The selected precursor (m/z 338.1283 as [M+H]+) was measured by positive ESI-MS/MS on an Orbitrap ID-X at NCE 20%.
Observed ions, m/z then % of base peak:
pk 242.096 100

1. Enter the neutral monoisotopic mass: 337.1209
2. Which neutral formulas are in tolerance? C12H13F2N9O (-0.3 ppm), C14H19N5O3S (+0.5 ppm), C10H22ClF2N3O5 (-1.7 ppm), C12H21FN3O5P (+2.2 ppm), C17H15F4N3 (+2.4 ppm); 30 CHNOPSFCl formulas within 5 ppm
3. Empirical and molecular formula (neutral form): C14H19N5O3S
4. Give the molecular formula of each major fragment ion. 242.096 C10H16N3O2S+
5. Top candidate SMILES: Cn1cc(S(=O)(=O)N2CCC(COc3ncccn3)CC2)cn1
